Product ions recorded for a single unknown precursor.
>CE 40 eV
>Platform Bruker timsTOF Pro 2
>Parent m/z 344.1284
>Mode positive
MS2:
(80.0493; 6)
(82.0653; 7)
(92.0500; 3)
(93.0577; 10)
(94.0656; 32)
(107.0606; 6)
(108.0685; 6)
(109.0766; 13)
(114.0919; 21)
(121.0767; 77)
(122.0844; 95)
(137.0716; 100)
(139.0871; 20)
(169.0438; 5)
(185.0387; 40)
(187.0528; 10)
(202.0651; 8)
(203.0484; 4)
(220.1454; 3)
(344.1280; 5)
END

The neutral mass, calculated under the [M+H]+ assumption, is 344.1284 - 1.0073 = 343.1211 Da.
How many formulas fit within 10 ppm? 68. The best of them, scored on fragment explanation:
C13H19FN5O3P +0.5 ppm, 100%
C14H21N3O5S +2.7 ppm, 100%
C10H20F2N5O4P -2.8 ppm, 99%
C12H18FN7O2S -4.5 ppm, 99%
Candidate C14H21N3O5S preferred (+2.7 ppm, RDBE 6); candidates such as C13H19FN5O3P achieve the same coverage only with more heteroatom kinds.
Peak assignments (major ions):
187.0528 C7H11N2O2S+, loss of C7H11NO3
185.0387 C7H9N2O2S+, loss of C7H13NO3
122.0844 C7H10N2+, loss of C7H12NO5S
121.0767 C7H9N2+, loss of C7H13NO5S
114.0919 C6H12NO+, loss of C8H10N2O4S
109.0766 C6H9N2+, loss of C8H13NO5S
94.0656 C6H8N+, loss of C8H14N2O5S
Substructures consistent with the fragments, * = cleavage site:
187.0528 *S(=O)(=O)c1ccc(N(C)C)nc1
185.0387 *S(=O)(=O)c1ccc(N(C)C)nc1
122.0844 *c1ccc(N(C)C)nc1
121.0767 *c1ccc(N(C)C)nc1
Hence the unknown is COCC1(C(=O)O)CCCN1S(=O)(=O)c1ccc(N(C)C)nc1, corresponding to C14H21N3O5S.
